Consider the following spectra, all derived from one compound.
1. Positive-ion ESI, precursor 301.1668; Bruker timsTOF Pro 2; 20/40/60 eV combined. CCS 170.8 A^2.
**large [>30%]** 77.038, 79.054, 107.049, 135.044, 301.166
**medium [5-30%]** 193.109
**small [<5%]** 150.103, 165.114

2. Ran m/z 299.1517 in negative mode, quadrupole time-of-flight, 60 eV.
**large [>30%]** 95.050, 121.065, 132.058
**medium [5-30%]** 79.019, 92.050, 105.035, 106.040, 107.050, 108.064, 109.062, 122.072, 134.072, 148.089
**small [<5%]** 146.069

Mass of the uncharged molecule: 300.1595 from 301.1668 as [M+H]+, 300.1590 from 299.1517 as [M-H]-.
FORMULA	C16H20N4O2
FRAGMENTS	from the [M-H]- precursor, 134.072 C7H8N3-; 132.058 C7H6N3-; 107.050 C7H7O-; 95.050 C6H7O-; 79.019 C5H3O-
SMILES	Cc1nc(C2CCCCN2C(=O)c2ccoc2C2CC2)n[nH]1
NAME	1-(2-cyclopropylfuran-3-carbonyl)-2-(5-methyl-1H-1,2,4-triazol-3-yl)piperidine
